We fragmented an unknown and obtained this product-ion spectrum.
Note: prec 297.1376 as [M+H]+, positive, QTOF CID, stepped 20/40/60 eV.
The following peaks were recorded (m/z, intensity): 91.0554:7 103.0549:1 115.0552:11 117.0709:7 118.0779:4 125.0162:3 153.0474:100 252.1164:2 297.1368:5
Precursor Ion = C15H22ClN2O2+
Fragments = 153.0474 C9H10Cl+, 118.0779 C9H10+, 117.0709 C9H9+, 115.0552 C9H7+, 91.0554 C7H7+
Formula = C15H21ClN2O2
Rdbe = 6
Smiles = COC1CC(C(N)=O)N(Cc2c(C)cc(Cl)cc2C)C1
Name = (2S,4S)-1-[(4-chloro-2,6-dimethylphenyl)methyl]-4-methoxypyrrolidine-2-carboxamide
